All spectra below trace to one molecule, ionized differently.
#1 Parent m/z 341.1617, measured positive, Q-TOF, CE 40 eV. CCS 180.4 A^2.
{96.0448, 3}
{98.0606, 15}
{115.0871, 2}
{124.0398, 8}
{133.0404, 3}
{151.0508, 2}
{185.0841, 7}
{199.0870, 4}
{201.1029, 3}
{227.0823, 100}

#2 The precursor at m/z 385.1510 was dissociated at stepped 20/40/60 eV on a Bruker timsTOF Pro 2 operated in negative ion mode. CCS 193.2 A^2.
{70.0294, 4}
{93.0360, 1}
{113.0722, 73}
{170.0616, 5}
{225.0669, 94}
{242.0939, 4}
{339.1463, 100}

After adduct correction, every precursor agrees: 340.1544 from 341.1617 as [M+H]+, 340.1528 from 385.1510 as [M+HCOO]-.
{"formula": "C18H20N4O3", "fragments": "from the [M+H]+ precursor, 227.0823 C13H11N2O2+, 199.0870 C12H11N2O+, 185.0841 C10H9N4+, 124.0398 C6H6NO2+, 98.0606 C5H8NO+", "smiles": "NC(=O)C1CCN(C(=O)NCc2ccnc(Oc3ccccc3)c2)C1"}
